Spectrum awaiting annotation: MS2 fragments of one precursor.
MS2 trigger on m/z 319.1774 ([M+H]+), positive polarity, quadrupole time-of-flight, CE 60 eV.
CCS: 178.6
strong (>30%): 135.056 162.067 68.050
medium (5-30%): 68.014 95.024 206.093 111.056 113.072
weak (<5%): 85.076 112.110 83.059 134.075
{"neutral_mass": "318.1692", "precursor_ion": "C16H23N4O3+", "formula": "C16H22N4O3", "groups": "amide, lactam, piperazine, pyrimidine", "smiles": "CC(C)CC1C(=O)NCCN1C(=O)c1cc(=O)[nH]c(C2CC2)n1"}
